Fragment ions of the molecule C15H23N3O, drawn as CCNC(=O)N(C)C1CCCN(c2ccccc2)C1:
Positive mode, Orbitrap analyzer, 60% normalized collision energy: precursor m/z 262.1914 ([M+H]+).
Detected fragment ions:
55.0540,8% = C4H7+|70.0649,3% = C4H8N+|77.0384,4% = C6H5+|91.0540,4% = C7H7+|95.0489,12% = C6H7O+|104.0492,54% = C7H6N+|106.0649,13% = C7H8N+|117.0572,4% = C8H7N+|118.0649,21% = C8H8N+|119.0727,5% = C8H9N+|130.0650,21% = C9H8N+|132.0807,65% = C9H10N+|144.0807,4% = C10H10N+|145.0886,5% = C10H11N+|158.0964,42% = C11H12N+|160.1121,100% = C11H14N+
